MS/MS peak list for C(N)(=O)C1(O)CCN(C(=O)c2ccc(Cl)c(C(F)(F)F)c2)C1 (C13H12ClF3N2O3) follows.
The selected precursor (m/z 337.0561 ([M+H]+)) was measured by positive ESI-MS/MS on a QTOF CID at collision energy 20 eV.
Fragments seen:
n	mz	Relative	annotation
1	337.056	100.0	C13H13ClF3N2O3+
2	292.035	27.7	C12H10ClF3NO2+
3	206.983	91.2	C8H3ClF3O+
4	113.072	4.8	C5H9N2O+
5	96.048	2.1
6	86.061	2.7	C4H8NO+
Collision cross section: 170.7
